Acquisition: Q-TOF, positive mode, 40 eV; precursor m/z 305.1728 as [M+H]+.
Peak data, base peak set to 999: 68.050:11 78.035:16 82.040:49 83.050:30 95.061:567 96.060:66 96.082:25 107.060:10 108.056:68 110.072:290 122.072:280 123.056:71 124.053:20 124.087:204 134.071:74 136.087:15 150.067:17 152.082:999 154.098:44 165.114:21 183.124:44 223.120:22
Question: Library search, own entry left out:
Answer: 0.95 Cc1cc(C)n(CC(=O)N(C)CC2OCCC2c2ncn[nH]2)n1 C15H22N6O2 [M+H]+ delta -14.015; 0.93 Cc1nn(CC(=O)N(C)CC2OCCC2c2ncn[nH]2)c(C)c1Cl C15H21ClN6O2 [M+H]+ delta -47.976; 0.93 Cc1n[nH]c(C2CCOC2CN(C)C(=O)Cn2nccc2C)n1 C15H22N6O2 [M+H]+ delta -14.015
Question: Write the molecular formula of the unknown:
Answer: C14H20N6O2
Question: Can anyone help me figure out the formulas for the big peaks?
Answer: 152.082 C7H10N3O+; 134.071 C7H8N3+; 124.087 C6H10N3+; 123.056 C6H7N2O+; 122.072 C6H8N3+; 110.072 C5H8N3+; 108.056 C5H6N3+; 95.061 C5H7N2+
Question: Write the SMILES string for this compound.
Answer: Cc1ccnn1CC(=O)N(C)CC1OCCC1c1ncn[nH]1
